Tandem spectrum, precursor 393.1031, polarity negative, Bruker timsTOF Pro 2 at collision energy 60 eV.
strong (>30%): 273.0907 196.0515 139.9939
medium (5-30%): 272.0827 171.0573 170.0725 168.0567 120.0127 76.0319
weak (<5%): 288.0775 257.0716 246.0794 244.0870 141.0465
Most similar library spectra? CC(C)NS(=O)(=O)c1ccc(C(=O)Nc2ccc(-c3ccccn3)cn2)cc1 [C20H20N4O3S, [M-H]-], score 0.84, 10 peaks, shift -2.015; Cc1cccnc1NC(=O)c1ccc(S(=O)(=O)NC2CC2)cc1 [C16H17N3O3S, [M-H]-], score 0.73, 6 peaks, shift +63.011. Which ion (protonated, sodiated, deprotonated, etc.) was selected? [M-H]-. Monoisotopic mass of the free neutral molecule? 394.1100. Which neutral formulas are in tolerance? C20H18N4O3S (+1.1 ppm), C11H17F2N8O4P (+6.4 ppm), C16H24ClFN2O4S (-6.5 ppm), C24H20ClFO2 (-8.1 ppm), C9H24Cl2N8O3S (+8.8 ppm); 181 CHNOPSFCl formulas within 10 ppm. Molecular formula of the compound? C20H18N4O3S. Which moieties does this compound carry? amide, sulfonamide, benzene ring, pyridine. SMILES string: O=C(Nc1ccc(-c2ccccn2)cn1)c1ccc(S(=O)(=O)NC2CC2)cc1.
